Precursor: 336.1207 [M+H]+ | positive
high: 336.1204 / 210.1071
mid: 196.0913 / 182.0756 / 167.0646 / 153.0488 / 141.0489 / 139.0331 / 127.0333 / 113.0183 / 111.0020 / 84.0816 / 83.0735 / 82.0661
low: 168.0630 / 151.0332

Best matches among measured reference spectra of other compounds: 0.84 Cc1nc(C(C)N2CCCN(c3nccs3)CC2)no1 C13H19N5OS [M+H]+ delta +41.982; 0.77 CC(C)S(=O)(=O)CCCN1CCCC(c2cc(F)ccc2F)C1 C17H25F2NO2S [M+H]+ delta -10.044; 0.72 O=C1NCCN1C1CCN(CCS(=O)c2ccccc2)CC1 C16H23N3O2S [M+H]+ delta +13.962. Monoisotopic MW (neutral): 335.1126. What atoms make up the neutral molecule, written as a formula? C16H21N3OS2. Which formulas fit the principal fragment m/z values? 210.1071 C10H16N3S+, 196.0913 C9H14N3S+, 167.0646 C8H11N2S+, 153.0488 C7H9N2S+, 141.0489 C6H9N2S+, 127.0333 C5H7N2S+, 113.0183 C4H5N2S+, 82.0661 C5H8N+. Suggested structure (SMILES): C1CCN(c2nccs2)CCN1CCS(=O)c1ccccc1. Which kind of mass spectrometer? Bruker timsTOF Pro 2. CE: stepped 20/40/60 eV. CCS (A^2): 172.8.
